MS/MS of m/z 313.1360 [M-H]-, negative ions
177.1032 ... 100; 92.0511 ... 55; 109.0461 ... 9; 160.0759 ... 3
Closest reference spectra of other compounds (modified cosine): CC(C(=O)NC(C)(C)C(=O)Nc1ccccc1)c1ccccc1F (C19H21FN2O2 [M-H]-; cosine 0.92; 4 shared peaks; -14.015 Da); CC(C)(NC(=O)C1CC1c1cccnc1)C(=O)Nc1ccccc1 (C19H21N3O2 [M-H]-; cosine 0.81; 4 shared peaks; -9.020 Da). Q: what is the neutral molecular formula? C18H19FN2O2. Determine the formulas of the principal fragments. 177.1032 C10H13N2O-; 109.0461 C7H6F-; 92.0511 C6H6N-. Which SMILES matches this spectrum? c1(NC(=O)C(C)(C)NC(=O)Cc2ccccc2F)ccccc1. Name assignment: 2-[2-(2-fluorophenyl)acetamido]-2-methyl-N-phenylpropanamide. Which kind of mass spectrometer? Bruker timsTOF Pro 2. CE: 40 eV. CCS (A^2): 178.2.
